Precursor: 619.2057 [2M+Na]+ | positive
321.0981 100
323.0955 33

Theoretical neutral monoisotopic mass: 298.1084. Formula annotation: C14H19ClN2O3. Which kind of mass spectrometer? Bruker timsTOF Pro 2. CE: 20/40/60 eV combined. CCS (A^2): 237.4.
